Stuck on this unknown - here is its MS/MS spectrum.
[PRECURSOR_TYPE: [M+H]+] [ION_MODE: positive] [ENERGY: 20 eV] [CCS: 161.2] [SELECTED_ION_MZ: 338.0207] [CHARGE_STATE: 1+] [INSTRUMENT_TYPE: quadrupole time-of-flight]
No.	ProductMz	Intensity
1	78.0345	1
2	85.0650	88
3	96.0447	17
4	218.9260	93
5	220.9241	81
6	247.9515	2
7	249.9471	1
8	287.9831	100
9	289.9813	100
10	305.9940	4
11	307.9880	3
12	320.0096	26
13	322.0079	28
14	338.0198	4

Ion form [M+H]+; neutral M computed as 338.0207 - 1.0073 = 337.0134.
Allowing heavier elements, C12H14BrF2NO3 fits at +2.7 ppm (RDBE 5).
My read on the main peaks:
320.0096 C12H13BrF2NO2+, loss of water (H2O)
287.9831 C11H9BrF2NO+, loss of CH6O2
218.9260 C7H2BrF2O+, loss of C5H13NO2
96.0447 C5H6NO+, loss of C7H9BrF2O2
85.0650 C5H9O+, loss of C7H6BrF2NO2
Candidate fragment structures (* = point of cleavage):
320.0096 *C(C)(CNC(=O)c1c(F)cc(Br)cc1F)COC
287.9831 *CC(*)(C)CNC(=O)c1c(F)cc(Br)cc1F
218.9260 *C(=O)c1c(F)cc(Br)cc1F
85.0650 *CC(*)(C)COC
Annotation: COCC(C)(O)CNC(=O)c1c(F)cc(Br)cc1F, C12H14BrF2NO3
